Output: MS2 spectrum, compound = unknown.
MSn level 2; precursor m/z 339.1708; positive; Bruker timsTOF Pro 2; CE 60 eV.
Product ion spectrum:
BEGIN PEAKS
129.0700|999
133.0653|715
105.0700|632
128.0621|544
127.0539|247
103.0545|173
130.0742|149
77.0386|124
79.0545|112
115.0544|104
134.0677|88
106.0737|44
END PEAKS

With [M+H]+ as the ion type, we get M = 339.1708 - 1.0073 = 338.1635.
Mass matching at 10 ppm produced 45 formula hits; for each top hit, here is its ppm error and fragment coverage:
C20H22N2O3 +1.4 ppm, 98%
C17H23FN2O4 -2.0 ppm, 98%
C14H23N6O2P +4.5 ppm, 100%
C13H19FN8O2 +6.0 ppm, 100%
C17H26N2O3S -8.5 ppm, 98%
Rather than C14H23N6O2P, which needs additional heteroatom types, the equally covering C20H22N2O3 is selected (+1.4 ppm, RDBE 11).
Taking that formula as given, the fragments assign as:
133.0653 C9H9O+, loss of C11H14N2O2
129.0700 C10H9+, loss of C10H14N2O3
128.0621 C10H8+, loss of C10H15N2O3
127.0539 C10H7+, loss of C10H16N2O3
105.0700 C8H9+, loss of C12H14N2O3
103.0545 C8H7+, loss of C12H16N2O3
77.0386 C6H5+, loss of C14H18N2O3; phenyl
Which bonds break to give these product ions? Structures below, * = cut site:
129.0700 *CC1(*)Cc2ccccc2C1
128.0621 *CC1(*)Cc2ccccc2C1
127.0539 *CC1(*)Cc2ccccc2C1
105.0700 *Cc1ccccc1C*
Annotated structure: 3-(4-hydroxy-2,3-dihydro-1H-inden-1-yl)-1-[(2-hydroxy-2,3-dihydro-1H-inden-2-yl)methyl]urea (C20H22N2O3), O=C(NCC1(O)Cc2ccccc2C1)NC1CCc2c(O)cccc21
